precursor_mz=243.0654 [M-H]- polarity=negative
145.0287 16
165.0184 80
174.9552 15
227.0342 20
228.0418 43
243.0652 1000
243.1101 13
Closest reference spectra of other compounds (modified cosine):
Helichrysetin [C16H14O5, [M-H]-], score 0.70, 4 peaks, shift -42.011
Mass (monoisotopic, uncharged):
244.0736
From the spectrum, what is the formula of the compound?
C14H12O4
So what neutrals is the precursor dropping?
CH3 (a methyl radical) to 228.0418, C6H6 (benzene) to 165.0184
Calc. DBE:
9
Structural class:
Benzenoids / Benzene and substituted derivatives
Which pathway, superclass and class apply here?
Polyketides; Phloroglucinols
Which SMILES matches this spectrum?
COc1cc(O)c(C(=O)c2ccccc2)c(O)c1
Can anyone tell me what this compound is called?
Cotoin
From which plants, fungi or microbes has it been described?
Garcinia virgata
Which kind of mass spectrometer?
Orbitrap ID-X
CE:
NCE 20%
